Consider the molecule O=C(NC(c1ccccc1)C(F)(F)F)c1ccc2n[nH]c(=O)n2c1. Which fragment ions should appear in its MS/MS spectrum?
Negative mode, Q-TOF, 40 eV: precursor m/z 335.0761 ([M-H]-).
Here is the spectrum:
| Ion m/z | Rel. Int. | label |
| --- | --- | --- |
| 68.996 | 3 | CF3- |
| 132.026 | 2 | C8H3FN- |
| 134.036 | 9 | C6H4N3O- |
| 140.052 | 3 |  |
| 162.036 | 3 | C9H5FNO- |
| 164.051 | 2 | C9H7FNO- |
| 180.027 | 50 | C9H4F2NO- |
| 185.052 | 4 |  |
| 190.055 | 2 |  |
| 191.061 | 52 |  |
| 204.057 | 7 |  |
| 211.068 | 14 |  |
| 219.057 | 4 |  |
| 232.052 | 7 |  |
| 239.063 | 100 |  |
| 247.062 | 10 | C14H7N4O- |
| 252.059 | 3 |  |
| 267.059 | 3 |  |
| 275.058 | 15 | C15H7N4O2- |
| 295.064 | 10 | C15H8FN4O2- |
Ion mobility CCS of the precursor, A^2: 173.9
